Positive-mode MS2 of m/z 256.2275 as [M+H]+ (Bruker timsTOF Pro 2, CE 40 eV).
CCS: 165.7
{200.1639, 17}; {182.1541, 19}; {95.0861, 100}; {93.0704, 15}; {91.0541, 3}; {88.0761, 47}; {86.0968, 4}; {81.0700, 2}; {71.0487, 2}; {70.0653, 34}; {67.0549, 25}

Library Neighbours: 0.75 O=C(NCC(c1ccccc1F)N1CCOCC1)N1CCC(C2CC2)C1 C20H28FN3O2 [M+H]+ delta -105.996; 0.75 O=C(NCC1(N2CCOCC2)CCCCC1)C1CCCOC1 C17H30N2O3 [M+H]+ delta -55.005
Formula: C15H29NO2
Fragments: 200.1639 C11H22NO2+; 182.1541 C11H20NO+; 95.0861 C7H11+; 93.0704 C7H9+; 88.0761 C4H10NO+; 86.0968 C5H12N+; 70.0653 C4H8N+; 67.0549 C5H7+
Smiles: C1C(NC2CCC(CO)CC2)C(C)(C)OC1(C)C
